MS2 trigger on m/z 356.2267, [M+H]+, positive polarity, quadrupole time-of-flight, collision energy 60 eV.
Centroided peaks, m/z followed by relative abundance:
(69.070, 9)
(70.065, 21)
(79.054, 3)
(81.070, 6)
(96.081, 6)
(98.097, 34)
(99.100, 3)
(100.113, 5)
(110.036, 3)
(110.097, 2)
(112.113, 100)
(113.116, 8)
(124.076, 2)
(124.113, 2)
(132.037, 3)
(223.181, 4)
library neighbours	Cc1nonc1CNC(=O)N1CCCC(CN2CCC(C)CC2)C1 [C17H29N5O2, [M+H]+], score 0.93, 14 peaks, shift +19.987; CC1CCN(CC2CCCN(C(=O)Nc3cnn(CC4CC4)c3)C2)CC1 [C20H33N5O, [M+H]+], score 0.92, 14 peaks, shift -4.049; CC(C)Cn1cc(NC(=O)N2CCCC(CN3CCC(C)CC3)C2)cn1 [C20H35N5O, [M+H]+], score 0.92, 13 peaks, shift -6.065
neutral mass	355.2184
candidate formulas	C17H27F2N5O (+3.0 ppm), C15H33NO8 (-3.4 ppm), C17H35F2NS2 (+4.3 ppm), C16H29N5O4 (-7.1 ppm); 24 CHNOPSFCl formulas within 10 ppm
formula	C17H27F2N5O
groups	tertiary amine, urea, piperidine, pyrazole
smiles	CC1CCN(CC2CCCN(C(=O)Nc3cnn(C(F)F)c3)C2)CC1
